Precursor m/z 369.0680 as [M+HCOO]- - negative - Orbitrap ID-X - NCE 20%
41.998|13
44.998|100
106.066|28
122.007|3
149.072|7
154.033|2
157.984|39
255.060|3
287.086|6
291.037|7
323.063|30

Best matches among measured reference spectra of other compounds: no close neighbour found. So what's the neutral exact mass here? 324.0699. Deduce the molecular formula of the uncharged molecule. C15H17ClN2O2S. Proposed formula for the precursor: C16H18ClN2O4S-. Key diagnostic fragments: 41.998 = cyanate. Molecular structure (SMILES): COC(CNC(=O)Nc1ccccc1C)c1ccc(Cl)s1.
